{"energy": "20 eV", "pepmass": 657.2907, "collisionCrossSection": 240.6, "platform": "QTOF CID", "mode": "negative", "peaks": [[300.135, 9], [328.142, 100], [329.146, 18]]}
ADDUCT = [2M-H]-
FORMULA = C16H19N5O3
FRAGMENTS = 328.142 C16H18N5O3-
RDBE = 10
GROUPS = carboxylic acid, amide, benzene ring, piperidine
SMILES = n1(-c2cccc(C(=O)N3CCCCC3CCC(=O)O)c2)cnnn1
